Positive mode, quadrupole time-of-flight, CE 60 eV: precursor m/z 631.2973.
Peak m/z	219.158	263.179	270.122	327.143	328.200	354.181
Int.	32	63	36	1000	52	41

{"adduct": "[2M+Na]+", "formula": "C15H20N4O3", "groups": "amide; alcohol", "smiles": "Cc1noc(C2CC(O)C(CNC(=O)c3ccn(C)c3)C2)n1"}
